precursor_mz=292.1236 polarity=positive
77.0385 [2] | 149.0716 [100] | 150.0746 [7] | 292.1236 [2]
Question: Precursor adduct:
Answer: [M+H]+
Question: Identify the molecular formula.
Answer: C13H17N5OS
Question: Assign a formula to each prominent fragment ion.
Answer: 149.0716 C8H9N2O+
Question: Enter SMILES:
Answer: CC(C)c1nnc(NC(=O)c2cc3n(n2)CCCC3)s1
Question: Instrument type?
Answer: Bruker timsTOF Pro 2
Question: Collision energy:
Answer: 40 eV
Question: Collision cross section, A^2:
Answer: 170.0
